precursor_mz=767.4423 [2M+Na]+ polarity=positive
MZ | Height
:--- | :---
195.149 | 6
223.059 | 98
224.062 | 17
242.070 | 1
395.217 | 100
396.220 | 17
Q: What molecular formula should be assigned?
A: C19H28N6O2
Q: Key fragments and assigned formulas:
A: 395.217 C19H28N6NaO2+; 223.059 C10H8N4NaO+
Q: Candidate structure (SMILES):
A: Cc1ccnc(-n2nccc2NC(=O)N(C)CCN2CC(C)OC(C)C2)c1
Q: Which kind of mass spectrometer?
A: Bruker timsTOF Pro 2
Q: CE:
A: stepped 20/40/60 eV
Q: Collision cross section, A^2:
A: 271.2
